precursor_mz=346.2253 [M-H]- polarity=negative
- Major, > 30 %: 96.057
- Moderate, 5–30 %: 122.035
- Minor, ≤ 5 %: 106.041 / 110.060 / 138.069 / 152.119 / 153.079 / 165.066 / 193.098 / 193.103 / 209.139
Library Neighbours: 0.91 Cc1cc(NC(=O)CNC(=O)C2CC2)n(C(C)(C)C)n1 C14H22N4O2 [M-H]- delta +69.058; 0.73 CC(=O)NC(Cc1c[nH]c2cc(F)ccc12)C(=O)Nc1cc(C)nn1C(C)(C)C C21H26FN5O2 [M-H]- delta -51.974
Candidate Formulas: C18H29N5O2 (+1.3 ppm), C15H30FN5O3 (-2.0 ppm), C15H30F5N3 (-9.8 ppm); 13 CHNOPSFCl formulas within 10 ppm
Formula: C18H29N5O2
Fragments: 153.079 C6H9N4O-, 122.035 C5H4N3O-, 96.057 C4H6N3-
Name: N-(1-tert-butyl-3-methyl-1H-pyrazol-5-yl)-2-({6-oxo-5-azaspiro[3.5]nonan-9-yl}amino)acetamide
Smiles: Cc1cc(NC(=O)CNC2CCC(=O)NC23CCC3)n(C(C)(C)C)n1
Instrument: Bruker timsTOF Pro 2
Collision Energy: 60 eV
Ccs: 200.2
